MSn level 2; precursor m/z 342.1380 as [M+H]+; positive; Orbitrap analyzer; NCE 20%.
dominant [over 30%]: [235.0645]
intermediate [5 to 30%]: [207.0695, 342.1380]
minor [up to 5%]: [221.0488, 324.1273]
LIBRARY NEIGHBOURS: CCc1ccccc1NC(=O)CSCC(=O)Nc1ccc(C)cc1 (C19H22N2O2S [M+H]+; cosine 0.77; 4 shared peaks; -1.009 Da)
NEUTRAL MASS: 341.1310
CANDIDATE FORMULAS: C13H24FNO6S (-0.3 ppm), C17H19N5OS (-0.9 ppm), C9H23N7O3S2 (+1.0 ppm), C12H19F4N5S (+2.9 ppm), C10H21F5N3O2P (+4.6 ppm); 27 CHNOPSFCl formulas within 5 ppm
FORMULA: C17H19N5OS
FRAGMENTS: 235.0645 C10H11N4OS+; 207.0695 C9H11N4S+
RDBE: 11
SMILES: Cc1ccc(NC(=O)C(C)Sc2nc3nc(C)cc(C)n3n2)cc1
